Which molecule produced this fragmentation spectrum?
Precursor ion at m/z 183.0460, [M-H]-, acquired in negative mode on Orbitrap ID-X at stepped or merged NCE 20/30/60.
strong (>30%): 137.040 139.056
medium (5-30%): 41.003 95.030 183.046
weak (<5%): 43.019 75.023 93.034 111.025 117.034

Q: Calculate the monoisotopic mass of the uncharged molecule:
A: 184.0536
Q: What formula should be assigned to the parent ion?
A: C9H8FO3-
Q: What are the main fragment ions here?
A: 139.056 C8H8FO-, 137.040 C8H6FO-, 95.030 C6H4F-
Q: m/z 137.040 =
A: C8H6FO-
Q: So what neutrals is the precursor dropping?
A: CO2 (carbon dioxide) to 139.056; CH2O2 (formic acid (or H2O + CO)) to 137.040
Q: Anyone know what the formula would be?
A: C9H9FO3
Q: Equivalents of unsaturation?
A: 5
Q: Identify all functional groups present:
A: carboxylic acid, alcohol, benzene ring, aryl fluoride
Q: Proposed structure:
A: CC(O)(C(=O)O)c1ccc(F)cc1
